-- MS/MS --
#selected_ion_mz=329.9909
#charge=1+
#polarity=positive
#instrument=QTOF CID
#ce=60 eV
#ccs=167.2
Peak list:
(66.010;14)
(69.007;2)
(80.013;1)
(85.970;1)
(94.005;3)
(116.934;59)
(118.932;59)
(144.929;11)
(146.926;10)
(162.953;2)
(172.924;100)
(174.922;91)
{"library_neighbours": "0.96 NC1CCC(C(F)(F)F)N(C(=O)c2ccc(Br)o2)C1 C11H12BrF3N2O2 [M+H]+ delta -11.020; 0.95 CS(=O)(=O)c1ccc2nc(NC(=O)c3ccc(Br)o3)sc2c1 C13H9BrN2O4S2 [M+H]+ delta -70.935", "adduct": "[M+H]+", "formula": "C11H12BrN3O2S", "name": "5-bromo-N-(5-butyl-1,3,4-thiadiazol-2-yl)furan-2-carboxamide", "smiles": "CCCCc1nnc(NC(=O)c2ccc(Br)o2)s1"}
